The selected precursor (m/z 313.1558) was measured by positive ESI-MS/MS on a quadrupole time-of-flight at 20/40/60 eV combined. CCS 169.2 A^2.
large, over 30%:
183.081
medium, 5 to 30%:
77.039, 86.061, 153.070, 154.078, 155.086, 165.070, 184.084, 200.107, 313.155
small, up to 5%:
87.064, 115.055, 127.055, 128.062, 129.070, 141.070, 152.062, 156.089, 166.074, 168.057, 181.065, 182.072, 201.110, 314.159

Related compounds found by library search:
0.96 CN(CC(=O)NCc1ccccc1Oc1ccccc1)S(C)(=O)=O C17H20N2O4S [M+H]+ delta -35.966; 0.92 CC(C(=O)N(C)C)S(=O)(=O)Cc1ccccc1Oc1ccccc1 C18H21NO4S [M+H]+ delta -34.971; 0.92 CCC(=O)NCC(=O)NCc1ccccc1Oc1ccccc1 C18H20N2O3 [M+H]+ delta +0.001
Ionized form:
[M+H]+
Which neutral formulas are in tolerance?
C17H25ClO3 (-2.2 ppm), C18H20N2O3 (+3.6 ppm), C14H26ClFO4 (-5.9 ppm), C12H21N6O2P (+6.9 ppm), C8H24N8OS2 (-9.4 ppm); 36 CHNOPSFCl formulas within 10 ppm
What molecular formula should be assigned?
C18H20N2O3
Name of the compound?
N-[(2-phenoxyphenyl)methyl]morpholine-3-carboxamide
Which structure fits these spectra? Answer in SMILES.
O=C(NCc1ccccc1Oc1ccccc1)C1COCCN1
